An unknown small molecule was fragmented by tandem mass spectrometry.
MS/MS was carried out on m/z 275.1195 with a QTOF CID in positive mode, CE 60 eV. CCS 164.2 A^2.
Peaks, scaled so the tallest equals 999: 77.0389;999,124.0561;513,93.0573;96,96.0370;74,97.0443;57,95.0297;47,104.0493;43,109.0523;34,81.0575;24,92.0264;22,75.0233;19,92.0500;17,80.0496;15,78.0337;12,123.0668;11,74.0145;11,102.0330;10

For [M+H]+ the neutral molecule weighs 275.1195 - 1.0073 = 274.1122.
Elemental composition C15H15FN2O2 (+1.7 ppm, RDBE 9), picked from 25 formulas within 10 ppm.
Can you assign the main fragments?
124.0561 C7H7FN+, loss of C8H9NO2
104.0493 C7H6N+, loss of C8H10FNO2
97.0443 C6H6F+, loss of C9H10N2O2
96.0370 C6H5F+, loss of C9H11N2O2
95.0297 C6H4F+, loss of C9H12N2O2
93.0573 C6H7N+, loss of C9H9FNO2
77.0389 C6H5+, loss of C9H11FN2O2; phenyl
Substructure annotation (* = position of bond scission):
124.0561 *CNc1ccccc1F
104.0493 *CNc1ccccc1*
97.0443 *c1ccccc1F
96.0370 *c1ccccc1F
Identified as c1ccc(NCC(=O)Nc2ccc(OC)cc2)c(F)c1 (molecular formula C15H15FN2O2).
